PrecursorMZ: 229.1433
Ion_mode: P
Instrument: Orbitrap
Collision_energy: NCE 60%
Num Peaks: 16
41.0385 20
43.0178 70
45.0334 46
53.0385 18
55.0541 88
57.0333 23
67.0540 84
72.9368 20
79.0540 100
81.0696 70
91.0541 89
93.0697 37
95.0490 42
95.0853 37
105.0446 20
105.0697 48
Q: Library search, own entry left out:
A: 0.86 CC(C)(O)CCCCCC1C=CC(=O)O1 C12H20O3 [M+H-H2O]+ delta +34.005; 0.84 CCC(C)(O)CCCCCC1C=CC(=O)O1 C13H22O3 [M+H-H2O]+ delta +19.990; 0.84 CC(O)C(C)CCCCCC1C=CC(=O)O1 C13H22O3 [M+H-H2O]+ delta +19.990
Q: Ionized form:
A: [M+H]+
Q: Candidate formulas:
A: C12H20O4 (-0.6 ppm)
Q: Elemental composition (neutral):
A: C12H20O4
Q: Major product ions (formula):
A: 91.0541 C7H7+, 81.0696 C6H9+, 79.0540 C6H7+, 67.0540 C5H7+, 55.0541 C4H7+
Q: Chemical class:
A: Fatty alcohols
Q: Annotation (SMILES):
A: CC1=C(CCCCC(O)C(C)O)COC1=O
